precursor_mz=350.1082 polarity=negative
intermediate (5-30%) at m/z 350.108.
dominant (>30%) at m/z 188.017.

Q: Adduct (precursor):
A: [M-H]-
Q: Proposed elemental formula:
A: C18H17N5OS
Q: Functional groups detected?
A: amide; thioether; benzene ring; imidazole
Q: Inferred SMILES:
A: CN(C)C(=O)C(Sc1n[nH]c2nc3ccccc3n12)c1ccccc1
Q: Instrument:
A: Bruker timsTOF Pro 2
Q: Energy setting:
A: stepped 20/40/60 eV
Q: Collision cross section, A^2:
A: 185.8
